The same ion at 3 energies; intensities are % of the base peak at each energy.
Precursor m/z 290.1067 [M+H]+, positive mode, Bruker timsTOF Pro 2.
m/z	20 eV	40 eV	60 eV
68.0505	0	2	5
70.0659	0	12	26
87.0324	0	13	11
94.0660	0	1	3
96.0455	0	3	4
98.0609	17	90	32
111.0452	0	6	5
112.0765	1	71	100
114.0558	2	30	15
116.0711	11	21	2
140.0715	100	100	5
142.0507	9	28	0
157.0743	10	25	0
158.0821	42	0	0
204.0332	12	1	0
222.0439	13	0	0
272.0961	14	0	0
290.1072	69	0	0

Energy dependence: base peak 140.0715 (C7H10NO2+) at low CE -> 112.0765 (C6H10NO+) at high CE.
{"formula": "C12H19NO5S", "smiles": "O=C(O)C1CCN(C(=O)CS(=O)(=O)C2CCCC2)C1"}
